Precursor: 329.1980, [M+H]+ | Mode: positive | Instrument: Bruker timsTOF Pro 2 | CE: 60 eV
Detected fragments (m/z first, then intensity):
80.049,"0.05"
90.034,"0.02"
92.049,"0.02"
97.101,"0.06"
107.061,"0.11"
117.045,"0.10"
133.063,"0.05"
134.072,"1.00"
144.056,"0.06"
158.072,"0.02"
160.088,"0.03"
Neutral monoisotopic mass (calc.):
328.1899
Which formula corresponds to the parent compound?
C18H24N4O2
Report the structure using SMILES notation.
C(C(=O)NC(C)C(=O)Nc1cccc2[nH]cnc12)C1CCCCC1
